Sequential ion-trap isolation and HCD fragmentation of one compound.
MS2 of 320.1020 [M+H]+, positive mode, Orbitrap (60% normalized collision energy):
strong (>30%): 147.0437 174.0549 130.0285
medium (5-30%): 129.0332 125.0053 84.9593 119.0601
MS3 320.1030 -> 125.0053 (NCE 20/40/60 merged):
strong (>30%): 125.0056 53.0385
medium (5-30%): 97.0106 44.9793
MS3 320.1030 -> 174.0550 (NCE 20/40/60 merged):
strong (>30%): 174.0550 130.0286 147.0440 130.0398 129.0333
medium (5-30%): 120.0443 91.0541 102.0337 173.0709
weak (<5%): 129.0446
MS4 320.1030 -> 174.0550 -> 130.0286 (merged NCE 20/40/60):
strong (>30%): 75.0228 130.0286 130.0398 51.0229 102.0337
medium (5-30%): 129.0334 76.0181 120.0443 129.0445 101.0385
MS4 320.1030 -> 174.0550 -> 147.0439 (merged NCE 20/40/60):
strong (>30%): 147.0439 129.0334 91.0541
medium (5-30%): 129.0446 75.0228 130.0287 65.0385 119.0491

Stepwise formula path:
C18H14N3O3+ -(C8H6N2O)-> C10H8NO2+ -(C2H4O)-> C8H4NO+
C18H14N3O3+ -(C8H6N2O)-> C10H8NO2+ -(CHN)-> C9H7O2+
Formula	C18H13N3O3
Smiles	CC(C(=O)Nc1ccccc1C#N)N1C(=O)c2ccccc2C1=O
